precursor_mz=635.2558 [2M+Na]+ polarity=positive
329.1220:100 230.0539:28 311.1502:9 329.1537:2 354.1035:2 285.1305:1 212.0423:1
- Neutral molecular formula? C14H18N4O4
- Precursor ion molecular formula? C28H36N8NaO8+
- Major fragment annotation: 329.1220 C14H18N4NaO4+
- Which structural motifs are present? carboxylic acid; amide; pyrazole; pyrimidine
- Give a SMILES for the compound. CCCN(CC(=O)O)C(=O)Cc1c(C)[nH]c2ccnn2c1=O
- MS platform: Bruker timsTOF Pro 2
- Which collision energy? 40 eV
- CCS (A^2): 230.6
